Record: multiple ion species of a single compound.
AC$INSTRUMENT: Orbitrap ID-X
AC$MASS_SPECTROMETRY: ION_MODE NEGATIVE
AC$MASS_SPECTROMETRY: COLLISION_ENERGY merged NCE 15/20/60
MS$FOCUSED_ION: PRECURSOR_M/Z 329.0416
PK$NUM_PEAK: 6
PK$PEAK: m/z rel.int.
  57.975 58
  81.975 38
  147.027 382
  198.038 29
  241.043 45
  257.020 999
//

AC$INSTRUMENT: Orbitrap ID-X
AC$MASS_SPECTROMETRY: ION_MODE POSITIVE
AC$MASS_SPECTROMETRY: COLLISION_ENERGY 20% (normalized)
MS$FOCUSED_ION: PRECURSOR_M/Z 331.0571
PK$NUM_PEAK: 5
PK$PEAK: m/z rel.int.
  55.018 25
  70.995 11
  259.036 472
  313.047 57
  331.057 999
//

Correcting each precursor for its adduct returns 330.0489 from 329.0416 as [M-H]-; 330.0498 from 331.0571 as [M+H]+.
1. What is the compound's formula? C16H14N2O2S2
2. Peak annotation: from the [M-H]- precursor, 257.020 C13H9N2S2-
3. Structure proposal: Cc1ccc(-c2csc3ncnc(SCCC(=O)O)c23)cc1
4. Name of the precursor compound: TTP 22
